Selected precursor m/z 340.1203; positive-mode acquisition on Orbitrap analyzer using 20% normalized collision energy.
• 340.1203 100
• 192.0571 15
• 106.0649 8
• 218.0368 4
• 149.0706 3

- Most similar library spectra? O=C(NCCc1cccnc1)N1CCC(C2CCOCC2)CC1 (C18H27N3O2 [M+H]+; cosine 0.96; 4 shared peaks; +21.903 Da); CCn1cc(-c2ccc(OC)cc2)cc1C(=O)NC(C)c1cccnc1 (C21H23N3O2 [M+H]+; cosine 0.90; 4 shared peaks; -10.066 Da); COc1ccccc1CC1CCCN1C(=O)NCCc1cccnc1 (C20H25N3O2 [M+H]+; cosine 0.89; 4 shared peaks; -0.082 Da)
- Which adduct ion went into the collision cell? [M+H]+
- What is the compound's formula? C19H18ClN3O
- Key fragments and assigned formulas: 218.0368 C12H9ClNO+, 192.0571 C11H11ClN+, 106.0649 C7H8N+
- Unsaturation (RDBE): 12
- Assigned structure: c1ccc(C(C)NC(=O)c2cc(-c3ccc(Cl)cc3)cn2C)cn1
- Give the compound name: 4-(4-CHLOROPHENYL)-1-METHYL-N-[1-(PYRIDIN-3-YL)ETHYL]-1H-PYRROLE-2-CARBOXAMIDE
